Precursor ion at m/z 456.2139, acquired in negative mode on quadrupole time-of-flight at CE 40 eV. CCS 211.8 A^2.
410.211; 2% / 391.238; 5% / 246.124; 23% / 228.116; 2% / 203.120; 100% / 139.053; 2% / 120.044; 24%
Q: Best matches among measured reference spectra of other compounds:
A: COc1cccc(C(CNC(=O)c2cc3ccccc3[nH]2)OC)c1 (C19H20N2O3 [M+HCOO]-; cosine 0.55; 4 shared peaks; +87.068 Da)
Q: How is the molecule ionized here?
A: [M+HCOO]-
Q: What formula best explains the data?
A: C23H29N3O4
Q: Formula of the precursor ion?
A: C24H30N3O6-
Q: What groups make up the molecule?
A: amide, methoxy, urea, benzene ring, piperidine
Q: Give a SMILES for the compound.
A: COc1ccc(CCNC(=O)NC2CCN(C(=O)c3ccccc3)CC2)cc1OC
